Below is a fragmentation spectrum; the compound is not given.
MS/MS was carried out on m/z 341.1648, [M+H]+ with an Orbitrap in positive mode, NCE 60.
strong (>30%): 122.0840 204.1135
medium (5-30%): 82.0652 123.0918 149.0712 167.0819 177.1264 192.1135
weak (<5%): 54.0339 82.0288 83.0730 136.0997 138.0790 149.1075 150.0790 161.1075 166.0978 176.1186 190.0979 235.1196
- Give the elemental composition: C15H24N4O3S
- Structure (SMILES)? CON(C)C(=O)C(CCSC)NC(=O)c1cnc2n1CCCC2
